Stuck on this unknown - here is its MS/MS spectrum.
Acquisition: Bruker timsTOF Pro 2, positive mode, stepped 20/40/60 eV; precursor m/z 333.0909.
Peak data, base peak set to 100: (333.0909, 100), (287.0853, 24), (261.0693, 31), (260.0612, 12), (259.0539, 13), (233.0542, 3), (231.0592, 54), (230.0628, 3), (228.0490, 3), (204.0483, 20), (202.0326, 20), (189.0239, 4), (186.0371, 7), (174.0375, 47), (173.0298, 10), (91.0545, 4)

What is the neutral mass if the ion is [M+H]+? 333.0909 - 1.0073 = 332.0836 Da.
Within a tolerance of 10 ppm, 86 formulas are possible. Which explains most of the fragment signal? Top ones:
C15H14FN4O2P -0.7 ppm, 96%
C14H10F2N6O2 +0.9 ppm, 100%
C16H16N2O4S +1.6 ppm, 100%
C8H16Cl2F2N8 -2.1 ppm, 99%
Fragment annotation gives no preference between C16H16N2O4S and C14H10F2N6O2; C16H16N2O4S is the formula (+1.6 ppm, RDBE 10).
Candidate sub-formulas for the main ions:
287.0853 C15H15N2O2S+, loss of formic acid (or H2O + CO) (CH2O2)
261.0693 C13H13N2O2S+, loss of C3H4O2
259.0539 C13H11N2O2S+, loss of C3H6O2 (methyl acetate or propionic acid)
231.0592 C12H11N2OS+, loss of C4H6O3
204.0483 C11H10NOS+, loss of C5H7NO3
202.0326 C11H8NOS+, loss of C5H9NO3
174.0375 C10H8NS+, loss of C6H9NO4
Hence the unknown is CNC(=O)c1cnc(C=Cc2cccc(OC(C)C(=O)O)c2)s1, corresponding to C16H16N2O4S.
